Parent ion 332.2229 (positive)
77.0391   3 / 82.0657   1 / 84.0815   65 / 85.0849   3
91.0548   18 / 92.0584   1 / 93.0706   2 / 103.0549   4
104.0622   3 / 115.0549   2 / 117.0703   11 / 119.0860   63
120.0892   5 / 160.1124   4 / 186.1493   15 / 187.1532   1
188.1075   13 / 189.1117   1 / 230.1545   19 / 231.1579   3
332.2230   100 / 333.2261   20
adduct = [M+H]+
candidate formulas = C13H29N7OS (+0.6 ppm), C20H29NO3 (+2.7 ppm), C10H27F2N7O3 (+3.9 ppm), C14H30N5O2P (+5.8 ppm); 12 CHNOPSFCl formulas within 10 ppm
formula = C20H29NO3
diagnostic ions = 91.0548 = benzyl/tropylium; 84.0815 = tetrahydropyridinium (piperidine type); 77.0391 = phenyl
smiles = CCc1ccccc1CC(=O)N1CCC(OCC2CCOC2)CC1
instrument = Bruker timsTOF Pro 2
collision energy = stepped 20/40/60 eV
ccs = 183.0
